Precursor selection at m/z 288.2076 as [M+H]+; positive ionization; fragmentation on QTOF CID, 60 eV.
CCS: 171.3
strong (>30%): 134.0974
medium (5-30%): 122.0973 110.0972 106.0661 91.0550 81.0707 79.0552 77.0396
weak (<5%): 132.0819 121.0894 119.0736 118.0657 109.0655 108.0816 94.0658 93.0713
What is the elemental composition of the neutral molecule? C17H25N3O
Proposed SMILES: C1CCC2(C1)CNC2C(=O)NCCc1ncc(C)cc1C
